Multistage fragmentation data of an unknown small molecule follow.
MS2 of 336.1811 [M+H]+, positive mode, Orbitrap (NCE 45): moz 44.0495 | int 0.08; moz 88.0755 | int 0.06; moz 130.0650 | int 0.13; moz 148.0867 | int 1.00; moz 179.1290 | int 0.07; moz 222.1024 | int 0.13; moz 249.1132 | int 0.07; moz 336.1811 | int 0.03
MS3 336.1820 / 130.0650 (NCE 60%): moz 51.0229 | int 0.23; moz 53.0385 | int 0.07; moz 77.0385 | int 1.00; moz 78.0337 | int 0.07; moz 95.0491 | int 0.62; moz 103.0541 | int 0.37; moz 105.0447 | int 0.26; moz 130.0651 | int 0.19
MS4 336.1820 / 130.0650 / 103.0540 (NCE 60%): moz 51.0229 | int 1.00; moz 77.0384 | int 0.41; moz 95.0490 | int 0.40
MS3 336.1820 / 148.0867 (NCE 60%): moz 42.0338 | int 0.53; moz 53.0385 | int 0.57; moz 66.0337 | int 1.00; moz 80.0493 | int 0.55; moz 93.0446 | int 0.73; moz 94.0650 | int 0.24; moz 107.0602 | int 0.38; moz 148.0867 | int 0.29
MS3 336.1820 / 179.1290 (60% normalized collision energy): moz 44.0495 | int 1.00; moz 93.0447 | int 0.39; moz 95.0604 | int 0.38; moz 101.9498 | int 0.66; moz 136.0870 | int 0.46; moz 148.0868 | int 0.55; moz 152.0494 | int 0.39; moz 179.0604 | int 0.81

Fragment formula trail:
C19H22N5O+, minus C10H14N4O gives C9H8N+, minus CHN gives C8H7+
C19H22N5O+, minus C11H12N2O gives C8H10N3+
C19H22N5O+, minus C10H7NO gives C9H15N4+
1. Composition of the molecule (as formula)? C19H21N5O
2. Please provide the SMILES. Cc1ccc(N2CC(N(C)C(=O)Cc3c[nH]c4ccccc34)C2)nn1
